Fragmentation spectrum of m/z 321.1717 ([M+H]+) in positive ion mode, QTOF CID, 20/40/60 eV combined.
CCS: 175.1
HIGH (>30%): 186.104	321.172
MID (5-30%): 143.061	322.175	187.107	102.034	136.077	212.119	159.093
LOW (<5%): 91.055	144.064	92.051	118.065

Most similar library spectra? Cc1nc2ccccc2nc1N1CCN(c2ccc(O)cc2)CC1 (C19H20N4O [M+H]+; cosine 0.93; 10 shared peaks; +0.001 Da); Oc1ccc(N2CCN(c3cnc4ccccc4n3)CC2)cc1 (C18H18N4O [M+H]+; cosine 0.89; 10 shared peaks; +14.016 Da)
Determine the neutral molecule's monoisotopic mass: 320.1637
Formulas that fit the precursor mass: C19H20N4O (+2.2 ppm), C19H28S2 (+3.7 ppm), C11H24N6O3S (+4.3 ppm); 30 CHNOPSFCl formulas within 10 ppm
Composition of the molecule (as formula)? C19H20N4O
Formula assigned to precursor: C19H21N4O+
Putative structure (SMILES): c12ccccc1nc(N1CCN(c3ccccc3O)CC1)c(C)n2
Proposed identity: 2-[4-(3-methylquinoxalin-2-yl)piperazin-1-yl]phenol
